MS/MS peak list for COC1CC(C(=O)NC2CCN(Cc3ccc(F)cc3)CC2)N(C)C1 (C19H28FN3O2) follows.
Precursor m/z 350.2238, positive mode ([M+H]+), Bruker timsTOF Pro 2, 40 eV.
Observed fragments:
strong (>30%): 82.0654 [C5H8N+] 109.0447 [C7H6F+] 114.0917 [C6H12NO+]
weak (<5%): 192.1192 [C12H15FN+]
